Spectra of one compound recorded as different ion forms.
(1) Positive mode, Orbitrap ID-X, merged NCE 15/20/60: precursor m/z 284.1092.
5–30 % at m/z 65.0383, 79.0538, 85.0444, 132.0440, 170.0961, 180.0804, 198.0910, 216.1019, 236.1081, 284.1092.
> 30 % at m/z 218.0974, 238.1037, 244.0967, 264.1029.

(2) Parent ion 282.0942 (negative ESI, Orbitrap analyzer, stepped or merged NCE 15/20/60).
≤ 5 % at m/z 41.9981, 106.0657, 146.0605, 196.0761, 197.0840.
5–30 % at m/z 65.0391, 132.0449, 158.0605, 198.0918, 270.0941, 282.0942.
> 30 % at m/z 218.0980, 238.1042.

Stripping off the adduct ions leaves 283.1019 from 284.1092 as [M+H]+, 283.1015 from 282.0942 as [M-H]-.
Formula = C14H15F2NO3
Fragments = from the [M+H]+ precursor, 264.1029 C14H15FNO3+, 244.0967 C14H14NO3+, 238.1037 C13H14F2NO+, 218.0974 C13H13FNO+, 132.0440 C8H6NO+
Smiles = CC(F)(F)C1(C(=O)Nc2cccc(CC(=O)O)c2)CC1
